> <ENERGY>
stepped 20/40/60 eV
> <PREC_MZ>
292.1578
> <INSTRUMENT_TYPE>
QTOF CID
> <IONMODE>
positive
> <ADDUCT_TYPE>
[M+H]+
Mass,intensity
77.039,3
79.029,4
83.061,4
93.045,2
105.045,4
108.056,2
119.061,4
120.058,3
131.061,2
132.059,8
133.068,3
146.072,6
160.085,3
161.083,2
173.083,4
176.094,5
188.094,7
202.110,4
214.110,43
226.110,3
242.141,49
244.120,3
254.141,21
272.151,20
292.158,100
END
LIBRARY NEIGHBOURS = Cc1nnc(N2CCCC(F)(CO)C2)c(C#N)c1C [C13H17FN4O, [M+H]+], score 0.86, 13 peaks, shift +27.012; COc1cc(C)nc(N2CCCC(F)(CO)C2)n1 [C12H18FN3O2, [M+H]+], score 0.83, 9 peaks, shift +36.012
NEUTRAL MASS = 291.1495
FORMULA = C14H18FN5O
PRECURSOR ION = C14H19FN5O+
FRAGMENTS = 272.151 C14H18N5O+; 119.061 C7H7N2+; 105.045 C6H5N2+; 83.061 C4H7N2+; 79.029 C4H3N2+
GROUPS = alcohol, piperidine, pyrazole
SMILES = Cc1ccn(-c2ccc(N3CCCC(F)(CO)C3)nn2)n1
